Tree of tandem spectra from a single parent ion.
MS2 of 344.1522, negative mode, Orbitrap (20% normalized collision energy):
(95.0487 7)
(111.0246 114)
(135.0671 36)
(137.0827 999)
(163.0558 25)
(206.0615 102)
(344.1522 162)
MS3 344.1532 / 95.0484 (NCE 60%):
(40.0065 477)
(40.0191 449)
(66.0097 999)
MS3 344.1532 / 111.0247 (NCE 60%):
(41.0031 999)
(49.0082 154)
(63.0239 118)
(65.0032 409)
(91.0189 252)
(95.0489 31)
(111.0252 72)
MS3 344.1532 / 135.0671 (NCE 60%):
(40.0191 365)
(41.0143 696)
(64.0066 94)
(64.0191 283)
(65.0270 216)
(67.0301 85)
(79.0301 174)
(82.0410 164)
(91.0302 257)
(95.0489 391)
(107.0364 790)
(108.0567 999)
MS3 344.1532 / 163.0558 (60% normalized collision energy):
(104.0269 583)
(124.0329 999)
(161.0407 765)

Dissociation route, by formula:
C17H19FN5O2-, minus C13H14FN2O2 gives C4H5N3-
C17H19FN5O2-, minus C11H15N5O gives C6H4FO-
C17H19FN5O2-, minus C11H12FNO2 gives C6H7N4-
What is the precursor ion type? [M-H]-. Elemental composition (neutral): C17H20FN5O2. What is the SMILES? Cc1nc2n(n1)CCN(C(=O)NC1CCCOc3cc(F)ccc31)C2.
